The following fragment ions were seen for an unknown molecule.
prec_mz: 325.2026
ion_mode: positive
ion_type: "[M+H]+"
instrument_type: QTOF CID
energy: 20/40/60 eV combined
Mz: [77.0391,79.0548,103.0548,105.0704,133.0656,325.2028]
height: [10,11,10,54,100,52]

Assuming [M+H]+, what neutral mass results? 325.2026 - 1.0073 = 324.1953 Da.
Note: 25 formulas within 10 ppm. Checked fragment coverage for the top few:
C19H24N4O +1.0 ppm, 100%
C16H25FN4O2 -2.6 ppm, 100%
C18H28O5 +5.1 ppm, 100%
C12H21FN10 +5.7 ppm, 100%
Both C19H24N4O and C18H28O5 account for the product ions equally. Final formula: C19H24N4O (+1.0 ppm, RDBE 10).
Reading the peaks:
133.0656 C9H9O+, loss of C10H16N4
105.0704 C8H9+, loss of C11H16N4O
103.0548 C8H7+, loss of C11H18N4O
77.0391 C6H5+, loss of C13H20N4O; phenyl
Structure: Cc1cc(C)cc(C(=O)N2CCC(c3n[nH]c(C4CC4)n3)CC2)c1 (C19H24N4O).
